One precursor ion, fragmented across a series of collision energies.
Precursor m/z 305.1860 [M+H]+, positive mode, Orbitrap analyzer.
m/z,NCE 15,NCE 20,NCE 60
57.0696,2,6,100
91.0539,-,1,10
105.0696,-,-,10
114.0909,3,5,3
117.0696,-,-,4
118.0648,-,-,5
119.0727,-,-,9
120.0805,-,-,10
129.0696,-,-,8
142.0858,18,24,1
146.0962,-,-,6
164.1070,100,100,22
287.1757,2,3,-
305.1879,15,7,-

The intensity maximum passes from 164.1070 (C10H14NO+) at low energy to 57.0696 (C4H9+) at high energy.
Annotate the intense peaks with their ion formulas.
164.1070 C10H14NO+, 142.0858 C7H12NO2+, 91.0539 C7H7+, 57.0696 C4H9+
Which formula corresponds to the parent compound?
C17H24N2O3
Annotation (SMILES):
CC(C)(C)C(=O)NCC(=O)N1CCOC(c2ccccc2)C1
